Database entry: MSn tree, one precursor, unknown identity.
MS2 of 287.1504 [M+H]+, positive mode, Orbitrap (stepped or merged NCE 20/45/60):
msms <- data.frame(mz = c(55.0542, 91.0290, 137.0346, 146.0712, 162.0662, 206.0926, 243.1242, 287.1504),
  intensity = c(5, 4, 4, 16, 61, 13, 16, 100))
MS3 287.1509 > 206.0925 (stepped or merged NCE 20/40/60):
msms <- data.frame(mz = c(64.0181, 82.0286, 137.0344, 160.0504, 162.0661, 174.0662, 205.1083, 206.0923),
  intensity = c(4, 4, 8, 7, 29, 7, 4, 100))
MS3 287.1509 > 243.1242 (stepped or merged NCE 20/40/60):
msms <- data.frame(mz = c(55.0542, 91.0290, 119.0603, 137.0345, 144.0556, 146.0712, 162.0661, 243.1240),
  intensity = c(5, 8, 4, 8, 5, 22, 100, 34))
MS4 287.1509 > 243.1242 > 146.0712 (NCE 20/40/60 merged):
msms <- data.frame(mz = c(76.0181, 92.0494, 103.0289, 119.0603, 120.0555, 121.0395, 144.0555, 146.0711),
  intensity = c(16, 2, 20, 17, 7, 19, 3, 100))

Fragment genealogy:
C15H19N4O2+ -(C2H4O)-> C13H15N4O+ -(C5H7NO)-> C8H8N3+
What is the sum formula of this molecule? C15H18N4O2. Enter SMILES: CC1(c2nc(-c3ccnc(N4CCOCC4)c3)no2)CC1.
